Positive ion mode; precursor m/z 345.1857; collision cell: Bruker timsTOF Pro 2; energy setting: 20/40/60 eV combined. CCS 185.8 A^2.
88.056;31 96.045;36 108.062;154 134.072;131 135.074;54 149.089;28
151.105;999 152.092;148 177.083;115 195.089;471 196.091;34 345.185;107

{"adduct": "[M+H]+", "candidate_formulas": "C16H26ClFN4O (+1.5 ppm), C14H22F2N6O2 (+3.5 ppm), C15H27F3O5 (-7.7 ppm), C19H22F2N4 (-8.2 ppm); 48 CHNOPSFCl formulas within 10 ppm", "formula": "C14H22F2N6O2", "fragments": "195.089 C8H11N4O2+; 152.092 C6H10N5+; 151.105 C6H13F2N2+; 108.062 C4H8F2N+; 96.045 C5H6NO+", "smiles": "O=C(NCc1nnc(C2CCCO2)[nH]1)N1CCN(CC(F)F)CC1", "name": "4-(2,2-difluoroethyl)-N-{[5-(oxolan-2-yl)-4H-1,2,4-triazol-3-yl]methyl}piperazine-1-carboxamide"}
